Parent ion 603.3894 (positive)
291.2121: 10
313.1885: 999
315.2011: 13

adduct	[2M+Na]+
formula	C17H26N2O2
precursor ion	C34H52N4NaO4+
fragments	313.1885 C17H26N2NaO2+
rdbe	6
instrument	Bruker timsTOF Pro 2
collision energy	40 eV
ccs	255.9
